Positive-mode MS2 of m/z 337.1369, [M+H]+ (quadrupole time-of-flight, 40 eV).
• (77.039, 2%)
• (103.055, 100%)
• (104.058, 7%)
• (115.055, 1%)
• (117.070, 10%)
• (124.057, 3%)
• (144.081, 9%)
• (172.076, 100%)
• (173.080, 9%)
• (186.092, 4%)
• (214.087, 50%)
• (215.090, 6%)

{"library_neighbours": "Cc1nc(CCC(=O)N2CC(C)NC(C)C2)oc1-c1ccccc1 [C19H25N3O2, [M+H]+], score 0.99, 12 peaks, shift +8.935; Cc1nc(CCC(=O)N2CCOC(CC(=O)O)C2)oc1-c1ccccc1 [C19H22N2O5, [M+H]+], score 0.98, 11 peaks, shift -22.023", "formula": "C17H18F2N2O3", "fragments": "172.076 C11H10NO+; 144.081 C10H10N+; 124.057 C4H8F2NO+", "rdbe": "9", "smiles": "Cc1nc(CCC(=O)N2CC(O)(C(F)F)C2)oc1-c1ccccc1", "name": "1-[3-(difluoromethyl)-3-hydroxyazetidin-1-yl]-3-(4-methyl-5-phenyl-1,3-oxazol-2-yl)propan-1-one"}
